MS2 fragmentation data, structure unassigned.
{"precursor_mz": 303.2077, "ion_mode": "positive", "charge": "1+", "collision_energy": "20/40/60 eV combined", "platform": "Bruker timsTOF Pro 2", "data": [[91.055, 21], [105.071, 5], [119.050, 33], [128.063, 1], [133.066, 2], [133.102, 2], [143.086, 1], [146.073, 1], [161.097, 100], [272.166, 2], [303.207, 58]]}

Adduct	[M+H]+
Diagnostic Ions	91.055 = benzyl/tropylium
Formula	C18H26N2O2
Rdbe	7
Smiles	CNC(=O)C1CCN(Cc2cccc3c2OC(C)(C)C3)CC1
